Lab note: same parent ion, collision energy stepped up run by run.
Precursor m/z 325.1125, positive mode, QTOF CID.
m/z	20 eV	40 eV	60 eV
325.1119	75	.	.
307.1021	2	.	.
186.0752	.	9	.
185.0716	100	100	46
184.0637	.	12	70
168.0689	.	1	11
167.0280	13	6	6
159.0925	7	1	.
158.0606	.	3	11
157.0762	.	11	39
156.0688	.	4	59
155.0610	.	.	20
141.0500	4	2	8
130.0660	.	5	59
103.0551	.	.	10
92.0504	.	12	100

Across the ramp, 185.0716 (C11H9N2O+) is the base peak at the low end and 92.0504 (C6H6N+) at the high end.
ADDUCT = [M+H]+
FRAGMENTS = 185.0716 C11H9N2O+, 184.0637 C11H8N2O+, 168.0689 C11H8N2+, 167.0280 C7H7N2OS+, 157.0762 C10H9N2+, 156.0688 C10H8N2+, 155.0610 C10H7N2+, 92.0504 C6H6N+
FORMULA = C17H16N4OS
SMILES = c1cc(Cn2cccc2C(=O)Nc2nc3c(s2)CCC3)ccn1
